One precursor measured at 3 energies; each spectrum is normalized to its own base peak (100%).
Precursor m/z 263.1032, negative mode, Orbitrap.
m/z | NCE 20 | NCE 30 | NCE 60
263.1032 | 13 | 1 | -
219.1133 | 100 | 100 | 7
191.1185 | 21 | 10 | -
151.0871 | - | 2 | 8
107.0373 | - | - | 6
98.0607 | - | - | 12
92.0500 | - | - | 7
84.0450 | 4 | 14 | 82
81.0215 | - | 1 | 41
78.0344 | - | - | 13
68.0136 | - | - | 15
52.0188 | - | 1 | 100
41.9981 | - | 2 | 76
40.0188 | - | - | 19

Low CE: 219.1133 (C12H15N2O2-) most intense. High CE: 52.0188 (C3H2N-) most intense.
1. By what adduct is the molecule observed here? [M-H]-
2. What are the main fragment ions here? 219.1133 C12H15N2O2-; 191.1185 C11H15N2O-; 98.0607 C5H8NO-; 84.0450 C4H6NO-; 81.0215 C4H3NO-; 78.0344 C5H4N-; 68.0136 C3H2NO-; 52.0188 C3H2N-
3. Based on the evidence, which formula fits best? C13H16N2O4
4. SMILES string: n1coc(C2CCCN(C(=O)C3CC3)C2)c1C(=O)O
